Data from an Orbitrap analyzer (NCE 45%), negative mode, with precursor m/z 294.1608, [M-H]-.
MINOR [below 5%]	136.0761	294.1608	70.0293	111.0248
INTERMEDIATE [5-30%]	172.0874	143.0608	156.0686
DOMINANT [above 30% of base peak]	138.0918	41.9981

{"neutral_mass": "295.1685", "fragments": "172.0874 C10H10N3-, 156.0686 C10H8N2-, 143.0608 C9H7N2-, 138.0918 C8H12NO-, 41.9981 CNO-", "diagnostic_ions": "41.9981 = cyanate", "formula": "C18H21N3O", "rdbe": "10", "groups": "amide, benzene ring, imidazole", "smiles": "O=C(NCc1ccc(-c2cnc[nH]2)cc1)C1CC12CCCC2"}
